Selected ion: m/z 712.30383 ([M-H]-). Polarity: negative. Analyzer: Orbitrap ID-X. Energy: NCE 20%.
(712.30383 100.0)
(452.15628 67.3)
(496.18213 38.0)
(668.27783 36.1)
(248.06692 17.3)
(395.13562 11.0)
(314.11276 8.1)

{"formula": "C32H43N9O10", "groups": "carboxylic acid; amide; alcohol; nitro; guanidine; benzene ring", "smiles": "C(c1ccccc1)C(NC(=O)C(NC(=O)C(CCC(=O)O)NC(=O)C(CCCN=C(N)N)NC(C)=O)C(C)O)C(=O)Nc1ccc([N+](=O)[O-])cc1", "name": "RETF"}
